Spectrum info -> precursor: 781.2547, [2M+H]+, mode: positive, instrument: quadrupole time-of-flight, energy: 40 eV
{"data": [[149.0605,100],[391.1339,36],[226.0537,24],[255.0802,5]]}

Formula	C19H22N2O5S
Smiles	CNS(=O)(=O)c1cc(C(=O)NCc2ccc3c(c2)OCCO3)cc(C)c1C
